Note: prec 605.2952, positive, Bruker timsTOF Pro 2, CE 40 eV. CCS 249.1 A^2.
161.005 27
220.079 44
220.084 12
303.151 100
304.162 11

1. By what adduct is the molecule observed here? [2M+H]+
2. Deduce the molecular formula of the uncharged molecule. C17H22N2OS
3. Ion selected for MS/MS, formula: C34H45N4O2S2+
4. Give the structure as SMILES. CCCN(C(=O)c1ccc2sccc2c1)C1CCNCC1
